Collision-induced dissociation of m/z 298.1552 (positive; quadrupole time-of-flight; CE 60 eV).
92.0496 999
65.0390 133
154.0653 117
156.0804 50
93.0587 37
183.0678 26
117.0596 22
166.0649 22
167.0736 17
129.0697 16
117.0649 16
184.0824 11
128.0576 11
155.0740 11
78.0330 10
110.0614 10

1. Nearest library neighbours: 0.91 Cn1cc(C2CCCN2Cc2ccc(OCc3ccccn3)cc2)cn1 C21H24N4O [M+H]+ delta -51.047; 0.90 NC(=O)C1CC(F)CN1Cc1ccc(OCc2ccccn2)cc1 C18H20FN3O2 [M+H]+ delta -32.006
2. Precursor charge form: [M+H]+
3. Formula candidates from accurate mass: C17H19N3O2 (+0.7 ppm), C11H25Cl2N5 (-2.6 ppm), C14H23ClF3N (+2.7 ppm); 23 CHNOPSFCl formulas within 10 ppm
4. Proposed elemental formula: C17H19N3O2
5. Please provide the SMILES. O=C(c1ccc(OCc2ccccn2)cc1)N1CCC(N)C1
